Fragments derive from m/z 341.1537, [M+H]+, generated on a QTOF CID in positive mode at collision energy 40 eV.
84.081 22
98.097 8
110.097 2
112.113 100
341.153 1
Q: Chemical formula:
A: C16H24N2O4S
Q: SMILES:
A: CCN1CCCC1CN(C)S(=O)(=O)c1cccc2c1OCCO2
